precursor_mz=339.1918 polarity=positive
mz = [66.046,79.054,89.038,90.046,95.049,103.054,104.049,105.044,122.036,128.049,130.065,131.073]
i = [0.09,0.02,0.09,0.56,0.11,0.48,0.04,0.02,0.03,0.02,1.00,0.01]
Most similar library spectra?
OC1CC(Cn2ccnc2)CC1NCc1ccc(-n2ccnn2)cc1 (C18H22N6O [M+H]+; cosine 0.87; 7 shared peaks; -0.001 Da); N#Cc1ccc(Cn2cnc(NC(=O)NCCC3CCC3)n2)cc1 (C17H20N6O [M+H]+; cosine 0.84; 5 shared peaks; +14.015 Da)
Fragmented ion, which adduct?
[M+H]+
MolecularFormula:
C18H22N6O
What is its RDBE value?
11
Can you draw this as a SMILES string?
OC1CC(Cn2cccn2)CC1NCc1ccc(-n2ccnn2)cc1
Name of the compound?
rac-(1R,2R)-4-[(1H-pyrazol-1-yl)methyl]-2-({[4-(1H-1,2,3-triazol-1-yl)phenyl]methyl}amino)cyclopentan-1-ol
Instrument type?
Orbitrap ID-X
CE:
NCE 60
